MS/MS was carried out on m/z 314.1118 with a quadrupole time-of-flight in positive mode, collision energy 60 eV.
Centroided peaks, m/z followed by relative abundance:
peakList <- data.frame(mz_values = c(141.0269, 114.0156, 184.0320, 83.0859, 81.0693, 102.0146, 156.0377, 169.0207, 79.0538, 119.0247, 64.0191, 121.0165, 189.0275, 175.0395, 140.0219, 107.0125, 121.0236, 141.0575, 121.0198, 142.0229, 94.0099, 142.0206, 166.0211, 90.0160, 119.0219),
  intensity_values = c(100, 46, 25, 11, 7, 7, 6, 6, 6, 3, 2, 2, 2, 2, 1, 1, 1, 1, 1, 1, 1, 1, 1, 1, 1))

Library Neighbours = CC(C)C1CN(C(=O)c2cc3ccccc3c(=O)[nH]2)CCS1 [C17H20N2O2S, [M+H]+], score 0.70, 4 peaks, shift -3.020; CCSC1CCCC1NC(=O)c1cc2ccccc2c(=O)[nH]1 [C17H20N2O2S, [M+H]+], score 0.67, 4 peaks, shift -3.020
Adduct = [M+H]+
Formula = C14H14F3N3O2
Precursor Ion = C14H15F3N3O2+
Fragments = 184.0320 C7H4F2N3O+, 114.0156 C5H2F2N+, 83.0859 C6H11+, 81.0693 C6H9+
Smiles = CC(c1nc(-c2ccc(C(F)(F)F)[nH]c2=O)no1)C1CCC1
